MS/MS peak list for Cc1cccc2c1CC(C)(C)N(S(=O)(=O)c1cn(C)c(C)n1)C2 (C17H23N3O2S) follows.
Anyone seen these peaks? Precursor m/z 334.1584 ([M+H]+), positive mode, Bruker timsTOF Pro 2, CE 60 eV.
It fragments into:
129.0703 <100>, 105.0704 <54>, 144.0937 <34>, 131.0857 <31>, 91.0548 <28>, 115.0548 <26>, 119.0861 <18>, 128.0626 <18>, 117.0702 <18>, 116.0621 <14>, 143.0856 <12>, 142.0779 <11>, 159.1173 <8>, 77.0392 <6>, 103.0547 <6>, 79.0549 <6>, 127.0547 <5>, 141.0704 <3>, 157.1016 <3>
Collision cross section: 173.5
